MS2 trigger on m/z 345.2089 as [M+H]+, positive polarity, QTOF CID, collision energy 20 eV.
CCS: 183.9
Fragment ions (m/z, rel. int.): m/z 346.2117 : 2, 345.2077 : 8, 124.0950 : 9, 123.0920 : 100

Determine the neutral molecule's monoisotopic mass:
344.2012
Formula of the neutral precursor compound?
C19H25FN4O
Annotation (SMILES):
CCc1nn(C)cc1CN1CCC(NC(=O)c2ccccc2F)CC1
